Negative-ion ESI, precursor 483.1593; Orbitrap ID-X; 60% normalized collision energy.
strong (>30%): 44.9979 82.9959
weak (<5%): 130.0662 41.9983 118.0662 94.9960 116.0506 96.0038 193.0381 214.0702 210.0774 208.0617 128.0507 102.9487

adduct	[M+HCOO]-
neutral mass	438.1613
formula	C24H26N2O4S
precursor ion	C25H27N2O6S-
fragments	130.0662 C9H8N-; 82.9959 C4H3S-
smiles	COc1cc(C(=O)NCC(c2cccs2)N2CCc3ccccc32)cc(OC)c1OC
